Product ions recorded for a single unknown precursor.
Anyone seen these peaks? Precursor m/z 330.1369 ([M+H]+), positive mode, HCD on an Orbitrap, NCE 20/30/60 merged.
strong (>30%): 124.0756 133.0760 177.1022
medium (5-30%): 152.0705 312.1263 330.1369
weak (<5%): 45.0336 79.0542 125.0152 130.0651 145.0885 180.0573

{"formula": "C18H20ClN3O", "smiles": "CCc1ccnc(C(=O)N2CCNC(c3ccc(Cl)cc3)C2)c1"}
